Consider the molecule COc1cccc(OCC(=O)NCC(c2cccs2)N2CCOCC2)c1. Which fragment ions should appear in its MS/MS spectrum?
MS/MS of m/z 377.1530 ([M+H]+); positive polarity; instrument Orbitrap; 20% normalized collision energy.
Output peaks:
126.0367,13 C6H8NS+;137.0594,5 C8H9O2+;138.0367,12 C7H8NS+;165.0541,3 C9H9O3+;192.0650,6 C10H10NO3+;206.0810,4 C11H12NO3+;
272.0743,3 C15H14NO2S+;290.0846,100 C15H16NO3S+
